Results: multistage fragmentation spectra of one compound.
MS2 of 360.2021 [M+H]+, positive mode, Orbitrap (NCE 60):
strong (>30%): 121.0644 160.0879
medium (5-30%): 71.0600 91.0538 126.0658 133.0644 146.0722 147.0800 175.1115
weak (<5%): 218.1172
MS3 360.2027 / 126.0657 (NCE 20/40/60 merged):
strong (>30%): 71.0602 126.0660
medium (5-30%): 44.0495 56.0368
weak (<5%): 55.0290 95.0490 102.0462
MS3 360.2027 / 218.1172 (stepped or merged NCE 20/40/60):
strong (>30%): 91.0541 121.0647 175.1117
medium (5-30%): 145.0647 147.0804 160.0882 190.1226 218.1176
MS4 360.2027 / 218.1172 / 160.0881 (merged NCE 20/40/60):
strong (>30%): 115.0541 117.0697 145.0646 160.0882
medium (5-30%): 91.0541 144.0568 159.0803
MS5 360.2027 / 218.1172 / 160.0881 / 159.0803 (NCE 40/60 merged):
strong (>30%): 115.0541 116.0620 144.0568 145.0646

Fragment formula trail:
C18H26N5O3+, minus C13H18N2O2 gives C5H8N3O+
C18H26N5O3+, minus C5H10N4O gives C13H16NO2+, minus C2H4NO gives C11H12O+, minus H gives C11H11O+
FORMULA	C18H25N5O3
SMILES	N1(C(=O)NCc2nc(N(C)C)no2)CCC(c2cccc(OC)c2)CC1
